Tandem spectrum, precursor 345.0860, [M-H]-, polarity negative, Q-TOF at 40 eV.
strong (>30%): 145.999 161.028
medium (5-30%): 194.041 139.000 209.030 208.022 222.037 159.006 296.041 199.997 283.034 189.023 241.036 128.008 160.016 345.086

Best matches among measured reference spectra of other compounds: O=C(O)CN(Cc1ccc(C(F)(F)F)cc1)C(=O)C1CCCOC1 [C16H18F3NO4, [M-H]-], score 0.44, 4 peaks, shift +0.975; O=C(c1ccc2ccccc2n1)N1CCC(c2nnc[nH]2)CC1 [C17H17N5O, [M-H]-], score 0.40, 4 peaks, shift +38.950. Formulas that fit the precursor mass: C18H13F3N2O2 (+1.1 ppm), C11H20ClFN2O7 (-3.0 ppm), C10H23N2O7PS (-8.9 ppm); 102 CHNOPSFCl formulas within 10 ppm. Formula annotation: C18H13F3N2O2. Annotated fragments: 209.030 C10H5F2NO2-; 145.999 C6HF3O-; 139.000 C7HF2O-. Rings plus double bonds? 12. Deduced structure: C1CC1N(Cc1ccc(C#N)cc1)C(=O)c1cc(F)c(F)c(O)c1F.
